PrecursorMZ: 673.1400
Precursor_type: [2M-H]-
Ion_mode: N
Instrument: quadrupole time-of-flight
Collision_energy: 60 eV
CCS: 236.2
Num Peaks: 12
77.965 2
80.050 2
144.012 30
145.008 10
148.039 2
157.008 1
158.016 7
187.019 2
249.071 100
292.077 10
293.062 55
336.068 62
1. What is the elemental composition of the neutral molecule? C14H15N3O5S
2. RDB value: 9
3. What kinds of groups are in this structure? carboxylic acid, amide, sulfonamide, benzene ring
4. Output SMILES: Cn1cc(S(=O)(=O)NCc2ccc(C(=O)O)cc2)cc1C(N)=O
